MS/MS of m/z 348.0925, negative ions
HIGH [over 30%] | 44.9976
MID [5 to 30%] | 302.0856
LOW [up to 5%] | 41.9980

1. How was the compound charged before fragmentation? [M+HCOO]-
2. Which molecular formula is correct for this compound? C16H17NO3S
3. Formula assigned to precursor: C17H18NO5S-
4. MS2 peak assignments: 302.0856 C16H16NO3S-
5. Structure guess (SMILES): s1ccc(CC(=O)NCC(O)c2ccc3c(c2)CCO3)c1
6. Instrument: Orbitrap ID-X
7. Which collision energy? NCE 15/20/60 merged
